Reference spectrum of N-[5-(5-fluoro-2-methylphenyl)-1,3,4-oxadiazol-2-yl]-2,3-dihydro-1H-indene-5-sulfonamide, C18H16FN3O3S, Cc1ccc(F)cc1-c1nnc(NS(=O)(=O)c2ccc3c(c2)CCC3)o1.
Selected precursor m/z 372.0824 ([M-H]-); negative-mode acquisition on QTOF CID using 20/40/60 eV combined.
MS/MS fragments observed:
103.969 Th / 3
157.077 Th / 4
181.033 Th / 21 [C9H9O2S-]
191.050 Th / 12
221.040 Th / 92
372.083 Th / 100 [C18H15FN3O3S-]
Collision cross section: 188.6
